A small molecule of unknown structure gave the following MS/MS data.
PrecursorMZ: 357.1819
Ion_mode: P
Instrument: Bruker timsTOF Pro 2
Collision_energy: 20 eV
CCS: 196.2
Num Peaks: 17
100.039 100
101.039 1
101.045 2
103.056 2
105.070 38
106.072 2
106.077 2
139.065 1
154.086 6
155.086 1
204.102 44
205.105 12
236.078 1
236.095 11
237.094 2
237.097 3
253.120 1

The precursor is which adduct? [M+H]+
Empirical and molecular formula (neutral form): C20H24N2O4
Groups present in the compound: amide; methoxy; benzene ring
Structure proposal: COc1ccc(OC)c(NC(=O)CCC(=O)NC(C)c2ccccc2)c1
